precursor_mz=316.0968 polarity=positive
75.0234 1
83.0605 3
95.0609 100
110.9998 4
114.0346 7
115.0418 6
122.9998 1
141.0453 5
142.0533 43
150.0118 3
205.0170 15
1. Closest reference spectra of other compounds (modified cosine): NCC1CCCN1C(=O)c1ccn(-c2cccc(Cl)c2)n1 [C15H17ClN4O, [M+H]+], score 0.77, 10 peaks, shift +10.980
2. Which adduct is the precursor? [M+H]+
3. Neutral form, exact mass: 315.0887
4. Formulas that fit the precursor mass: C18H15F2NS (+0.6 ppm), C15H14ClN5O (+2.7 ppm), C17H14FNO4 (-3.7 ppm), C14H15F2NO5 (-7.3 ppm), C18H10FN5 (-7.9 ppm); 55 CHNOPSFCl formulas within 10 ppm
5. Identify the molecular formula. C15H14ClN5O
6. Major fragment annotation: 205.0170 C10H6ClN2O+, 142.0533 C9H6N2+, 141.0453 C9H5N2+, 110.9998 C6H4Cl+, 95.0609 C5H7N2+
7. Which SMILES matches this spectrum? Cn1ccnc1CNC(=O)c1ccn(-c2ccc(Cl)cc2)n1
8. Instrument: Bruker timsTOF Pro 2
9. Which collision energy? 60 eV
10. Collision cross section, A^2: 179.1
